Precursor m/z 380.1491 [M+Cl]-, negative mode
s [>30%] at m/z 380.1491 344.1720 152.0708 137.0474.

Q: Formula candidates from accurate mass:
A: C17H31NO2S2 (+0.2 ppm), C17H23N5O3 (-1.1 ppm), C12H23F4N5O2 (+2.6 ppm), C17H26ClF2N3 (+4.0 ppm), C14H24FN5O4 (-4.4 ppm); 19 CHNOPSFCl formulas within 5 ppm
Q: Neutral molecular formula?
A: C17H23N5O3
Q: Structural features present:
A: methoxy; urea; benzene ring; pyrimidine
Q: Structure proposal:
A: COc1cc(NC(=O)Nc2c(C)nc(N(C)C)nc2C)cc(OC)c1
Q: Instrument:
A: Orbitrap ID-X
Q: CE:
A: NCE 15/20/60 merged
